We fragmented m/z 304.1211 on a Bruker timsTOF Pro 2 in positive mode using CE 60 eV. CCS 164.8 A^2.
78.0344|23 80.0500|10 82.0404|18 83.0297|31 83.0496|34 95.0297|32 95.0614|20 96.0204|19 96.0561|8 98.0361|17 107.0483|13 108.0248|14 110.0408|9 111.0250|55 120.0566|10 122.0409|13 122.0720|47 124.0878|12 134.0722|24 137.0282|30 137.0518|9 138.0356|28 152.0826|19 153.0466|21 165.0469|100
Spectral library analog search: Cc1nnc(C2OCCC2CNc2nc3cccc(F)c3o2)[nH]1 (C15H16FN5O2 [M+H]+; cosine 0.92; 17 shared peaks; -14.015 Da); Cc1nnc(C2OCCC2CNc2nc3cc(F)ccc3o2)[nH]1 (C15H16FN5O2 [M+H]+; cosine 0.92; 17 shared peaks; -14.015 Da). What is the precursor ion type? [M+H]+. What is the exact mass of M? 303.1132. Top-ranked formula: C14H14FN5O2. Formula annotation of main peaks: 165.0469 C8H6FN2O+, 153.0466 C7H6FN2O+, 138.0356 C7H5FNO+, 83.0496 C5H7O+, 82.0404 C3H4N3+. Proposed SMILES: Fc1ccc2oc(NCC3CCOC3c3ncn[nH]3)nc2c1.
